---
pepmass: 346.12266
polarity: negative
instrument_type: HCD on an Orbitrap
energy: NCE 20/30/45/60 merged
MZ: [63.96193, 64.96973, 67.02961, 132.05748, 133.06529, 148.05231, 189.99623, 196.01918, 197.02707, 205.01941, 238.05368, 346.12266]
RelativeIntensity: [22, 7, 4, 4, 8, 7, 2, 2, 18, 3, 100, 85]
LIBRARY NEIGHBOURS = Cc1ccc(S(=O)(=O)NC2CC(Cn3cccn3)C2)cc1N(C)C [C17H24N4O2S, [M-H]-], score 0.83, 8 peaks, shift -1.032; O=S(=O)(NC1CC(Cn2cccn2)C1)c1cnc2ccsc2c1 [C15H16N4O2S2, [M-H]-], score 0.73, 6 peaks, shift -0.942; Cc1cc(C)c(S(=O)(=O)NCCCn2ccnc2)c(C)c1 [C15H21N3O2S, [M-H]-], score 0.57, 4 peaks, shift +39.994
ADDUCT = [M-H]-
FORMULA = C17H21N3O3S
GROUPS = sulfonamide; benzene ring; pyrazole
SMILES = c1cc(S(=O)(=O)NC2CC(Cn3cccn3)C2)cc2c1OC(C)C2
